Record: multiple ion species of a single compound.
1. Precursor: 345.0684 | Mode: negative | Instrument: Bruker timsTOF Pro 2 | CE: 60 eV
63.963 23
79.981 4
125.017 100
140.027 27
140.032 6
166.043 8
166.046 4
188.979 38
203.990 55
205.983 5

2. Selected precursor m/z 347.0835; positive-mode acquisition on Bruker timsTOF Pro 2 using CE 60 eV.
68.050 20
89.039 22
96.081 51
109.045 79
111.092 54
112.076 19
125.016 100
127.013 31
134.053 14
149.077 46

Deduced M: 346.0757 from 345.0684 as [M-H]-; 346.0762 from 347.0835 as [M+H]+.
- Elemental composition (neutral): C14H19ClN2O4S
- Identify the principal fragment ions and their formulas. from the [M-H]- precursor, 203.990 C7H7ClNO2S-; 188.979 C7H6ClO2S-; 125.017 C7H6Cl-; 79.981 H2NO2S-; 63.963 O2S-
- Deduced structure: c1(Cl)ccc(S(=O)(=O)NC2CCN(CC(=O)O)CC2)cc1C
